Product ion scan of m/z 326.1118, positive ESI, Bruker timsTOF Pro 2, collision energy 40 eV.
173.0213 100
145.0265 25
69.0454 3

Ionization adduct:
[M+H]+
What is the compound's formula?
C15H14F3N3O2
Identify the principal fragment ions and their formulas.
173.0213 C8H4F3O+; 145.0265 C7H4F3+; 69.0454 C3H5N2+
Name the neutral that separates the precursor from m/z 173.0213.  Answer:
C7H11N3O
What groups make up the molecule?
amide, alcohol, benzene ring, pyrazole, trifluoromethyl
SMILES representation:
O=C(NC1CC(O)C1n1cccn1)c1ccccc1C(F)(F)F
